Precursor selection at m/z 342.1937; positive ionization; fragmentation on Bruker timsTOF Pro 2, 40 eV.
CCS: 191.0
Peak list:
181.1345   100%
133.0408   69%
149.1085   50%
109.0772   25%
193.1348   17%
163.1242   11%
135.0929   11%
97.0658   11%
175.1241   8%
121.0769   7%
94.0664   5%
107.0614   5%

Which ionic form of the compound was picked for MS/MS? [M+H]+. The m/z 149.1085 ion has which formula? C9H13N2+. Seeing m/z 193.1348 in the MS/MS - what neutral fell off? C7H7N3O. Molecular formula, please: C18H23N5O2. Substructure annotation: amide, nitrile, pyrazole. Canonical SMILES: CCn1cc(C2OCCCC2CNC(=O)c2ccc(C#N)n2C)cn1.
